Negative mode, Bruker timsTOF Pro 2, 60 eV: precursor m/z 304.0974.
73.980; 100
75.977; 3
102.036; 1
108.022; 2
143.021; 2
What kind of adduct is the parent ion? [M-H]-. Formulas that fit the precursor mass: C14H16ClN5O (+1.1 ppm), C8H17F2N3O7 (+4.0 ppm), C10H22Cl2FN3O2 (-8.6 ppm); 50 CHNOPSFCl formulas within 10 ppm. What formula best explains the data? C14H16ClN5O. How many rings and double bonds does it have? 9. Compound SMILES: c1(NC(=O)c2[nH]nc(C3CC3)c2Cl)ccnn1CC1CC1.
